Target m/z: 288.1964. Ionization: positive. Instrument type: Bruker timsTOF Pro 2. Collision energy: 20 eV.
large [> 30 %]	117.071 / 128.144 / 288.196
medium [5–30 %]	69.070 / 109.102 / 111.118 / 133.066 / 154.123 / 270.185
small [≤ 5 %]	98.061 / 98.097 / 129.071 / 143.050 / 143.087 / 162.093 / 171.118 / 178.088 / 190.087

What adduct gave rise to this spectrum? [M+H-H2O]+
Which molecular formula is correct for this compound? C18H27NO3
Which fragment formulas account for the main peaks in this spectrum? 154.123 C9H16NO+; 128.144 C8H18N+; 117.071 C9H9+
Going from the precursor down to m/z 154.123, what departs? C9H10O
Molecular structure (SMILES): CC(C)CCC(C)(O)CNC(=O)C1(O)Cc2ccccc2C1
